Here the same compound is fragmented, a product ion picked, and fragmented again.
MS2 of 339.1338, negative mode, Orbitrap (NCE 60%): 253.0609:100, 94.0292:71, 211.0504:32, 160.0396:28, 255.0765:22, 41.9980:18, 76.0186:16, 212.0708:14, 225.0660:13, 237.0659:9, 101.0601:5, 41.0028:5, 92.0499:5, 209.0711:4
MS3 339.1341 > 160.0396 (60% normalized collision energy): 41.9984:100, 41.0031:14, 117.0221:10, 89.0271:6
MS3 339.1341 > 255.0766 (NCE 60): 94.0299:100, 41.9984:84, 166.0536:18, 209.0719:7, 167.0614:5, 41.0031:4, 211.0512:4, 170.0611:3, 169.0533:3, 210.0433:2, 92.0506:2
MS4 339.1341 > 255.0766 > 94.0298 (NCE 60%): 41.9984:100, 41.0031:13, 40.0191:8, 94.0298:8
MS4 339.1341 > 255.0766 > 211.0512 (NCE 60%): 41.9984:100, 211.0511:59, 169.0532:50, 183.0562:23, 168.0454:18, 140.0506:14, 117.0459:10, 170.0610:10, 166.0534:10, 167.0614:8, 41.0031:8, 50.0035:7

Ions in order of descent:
C19H19N2O4- -(C10H13NO2)-> C9H6NO2-
C19H19N2O4- -(C5H8O)-> C14H11N2O3- -(C9H7NO2)-> C5H4NO-
C19H19N2O4- -(C5H8O)-> C14H11N2O3- -(C2H4O)-> C12H7N2O2-
adduct: [M-H]-
formula: C19H20N2O4
name: N-(3-acetylphenyl)-6-(oxan-4-yloxy)pyridine-3-carboxamide
smiles: CC(=O)c1cccc(NC(=O)c2ccc(OC3CCOCC3)nc2)c1
